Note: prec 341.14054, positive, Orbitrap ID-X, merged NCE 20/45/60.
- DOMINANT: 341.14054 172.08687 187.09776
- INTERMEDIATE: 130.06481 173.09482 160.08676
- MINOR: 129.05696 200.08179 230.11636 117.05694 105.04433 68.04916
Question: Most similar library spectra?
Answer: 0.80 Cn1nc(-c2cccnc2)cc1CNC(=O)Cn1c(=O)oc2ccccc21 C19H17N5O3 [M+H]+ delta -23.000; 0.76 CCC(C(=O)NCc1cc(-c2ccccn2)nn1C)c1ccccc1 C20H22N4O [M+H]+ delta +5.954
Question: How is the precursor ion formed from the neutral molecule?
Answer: [M+H]+
Question: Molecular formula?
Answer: C18H17FN4O2
Question: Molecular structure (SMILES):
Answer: Cn1nc(-c2ccccn2)cc1CNC(=O)COc1ccccc1F
